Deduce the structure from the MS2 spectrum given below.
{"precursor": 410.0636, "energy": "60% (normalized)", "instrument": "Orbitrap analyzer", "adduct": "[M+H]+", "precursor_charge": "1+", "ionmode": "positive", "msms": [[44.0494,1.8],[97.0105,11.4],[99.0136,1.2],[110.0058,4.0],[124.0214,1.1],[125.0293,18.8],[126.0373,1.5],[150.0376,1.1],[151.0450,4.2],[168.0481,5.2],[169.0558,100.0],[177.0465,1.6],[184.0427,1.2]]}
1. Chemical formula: C17H16FN3O4S2
2. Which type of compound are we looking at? Organoheterocyclic compounds > Isoquinolines and derivatives > Isoquinolones and derivatives
3. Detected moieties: alcohol, aniline nitrogen, sulfonamide, benzene ring, pyridine, pyrrolidine, thiophene
4. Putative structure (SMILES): O=c1[nH]ccc2cc(F)c(NS(=O)(=O)c3ccc(N4CCC(O)C4)s3)cc12
